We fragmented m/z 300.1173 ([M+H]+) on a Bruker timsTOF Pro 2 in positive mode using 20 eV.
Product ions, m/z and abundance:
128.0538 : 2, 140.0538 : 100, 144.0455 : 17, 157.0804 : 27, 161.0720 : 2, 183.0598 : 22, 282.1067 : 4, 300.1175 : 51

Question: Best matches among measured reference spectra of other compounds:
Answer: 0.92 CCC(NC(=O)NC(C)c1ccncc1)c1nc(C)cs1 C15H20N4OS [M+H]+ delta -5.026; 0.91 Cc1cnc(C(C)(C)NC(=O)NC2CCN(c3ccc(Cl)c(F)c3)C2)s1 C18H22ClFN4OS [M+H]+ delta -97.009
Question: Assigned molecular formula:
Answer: C16H17N3OS
Question: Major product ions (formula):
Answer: 282.1067 C16H16N3S+, 183.0598 C8H11N2OS+, 157.0804 C7H13N2S+, 144.0455 C9H6NO+, 140.0538 C7H10NS+
Question: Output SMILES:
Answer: CCc1cnc(CCNC(=O)c2cc3ccccc3[nH]2)s1
